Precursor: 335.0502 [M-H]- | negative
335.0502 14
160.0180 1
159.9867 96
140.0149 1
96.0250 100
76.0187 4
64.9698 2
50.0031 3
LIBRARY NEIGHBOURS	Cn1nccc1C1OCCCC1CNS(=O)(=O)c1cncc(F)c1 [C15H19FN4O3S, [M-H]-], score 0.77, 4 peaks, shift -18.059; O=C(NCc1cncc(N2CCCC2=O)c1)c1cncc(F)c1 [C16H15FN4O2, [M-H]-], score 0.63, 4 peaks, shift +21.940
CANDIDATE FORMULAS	C11H18ClN4O2PS (-0.5 ppm), C16H6F2N6O (+1.1 ppm), C15H13FN2O4S (-1.6 ppm); 59 CHNOPSFCl formulas within 5 ppm
FORMULA	C15H13FN2O4S
FRAGMENTS	96.0250 C5H3FN-, 76.0187 C5H2N-
RDBE	10
SMILES	c1cccc2c1CN(S(=O)(=O)c1cncc(F)c1)C(C(=O)O)C2
INSTRUMENT	Orbitrap ID-X
COLLISION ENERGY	stepped or merged NCE 15/20/60
